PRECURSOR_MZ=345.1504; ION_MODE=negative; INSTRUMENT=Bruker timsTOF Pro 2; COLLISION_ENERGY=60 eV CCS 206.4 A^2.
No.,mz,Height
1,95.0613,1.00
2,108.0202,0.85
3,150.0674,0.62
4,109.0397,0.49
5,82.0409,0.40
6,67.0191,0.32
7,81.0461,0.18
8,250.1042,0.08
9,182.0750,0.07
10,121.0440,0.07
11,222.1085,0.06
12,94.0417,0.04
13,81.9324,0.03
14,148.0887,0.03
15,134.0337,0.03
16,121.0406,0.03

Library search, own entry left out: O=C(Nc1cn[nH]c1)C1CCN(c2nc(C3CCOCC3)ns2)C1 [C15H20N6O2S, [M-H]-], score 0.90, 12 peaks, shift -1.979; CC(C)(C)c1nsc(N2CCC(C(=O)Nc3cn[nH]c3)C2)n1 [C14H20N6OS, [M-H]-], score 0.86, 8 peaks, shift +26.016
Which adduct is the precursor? [M-H]-
What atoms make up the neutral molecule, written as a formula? C16H22N6OS
Resolved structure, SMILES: O=C(Nc1cn[nH]c1)C1CCN(c2nc(C3CCCCC3)ns2)C1
